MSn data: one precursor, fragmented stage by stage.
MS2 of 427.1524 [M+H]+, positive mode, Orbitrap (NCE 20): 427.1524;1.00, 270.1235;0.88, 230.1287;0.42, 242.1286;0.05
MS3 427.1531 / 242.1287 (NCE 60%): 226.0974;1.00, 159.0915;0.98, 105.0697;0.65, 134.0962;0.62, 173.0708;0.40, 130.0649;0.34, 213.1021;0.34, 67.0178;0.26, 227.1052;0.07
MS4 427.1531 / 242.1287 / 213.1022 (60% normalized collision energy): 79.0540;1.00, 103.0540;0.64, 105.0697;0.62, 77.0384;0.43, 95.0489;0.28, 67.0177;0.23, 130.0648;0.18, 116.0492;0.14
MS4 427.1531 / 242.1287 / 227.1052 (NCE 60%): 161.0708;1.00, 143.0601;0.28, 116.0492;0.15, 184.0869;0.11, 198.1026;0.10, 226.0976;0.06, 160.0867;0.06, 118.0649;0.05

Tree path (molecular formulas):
C22H24ClN4O3+, minus C8H8ClNO2 gives C14H16N3O+, minus CH3N gives C13H13N2O+
C22H24ClN4O3+, minus C8H8ClNO2 gives C14H16N3O+, minus CH3 gives C13H13N3O+
Which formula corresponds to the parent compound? C22H23ClN4O3. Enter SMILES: COc1ccc(NC(=O)Cn2c(Nc3cc(C)cc(C)c3)nc(C)cc2=O)cc1Cl.
